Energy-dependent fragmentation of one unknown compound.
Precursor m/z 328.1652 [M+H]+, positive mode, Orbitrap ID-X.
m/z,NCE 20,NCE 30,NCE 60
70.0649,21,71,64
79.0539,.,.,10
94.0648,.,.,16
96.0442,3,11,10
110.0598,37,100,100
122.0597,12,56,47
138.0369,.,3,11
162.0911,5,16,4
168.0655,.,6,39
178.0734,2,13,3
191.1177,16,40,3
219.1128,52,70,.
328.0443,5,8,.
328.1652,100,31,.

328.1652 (C18H22N3O3+) rules the low-energy spectrum, and 110.0598 (C6H8NO+) rules the high-energy one.
What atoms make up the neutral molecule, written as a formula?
C18H21N3O3
Molecular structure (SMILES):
Cc1ccc(OC2CCN(C(=O)c3noc4c3CCCC4)C2)nc1
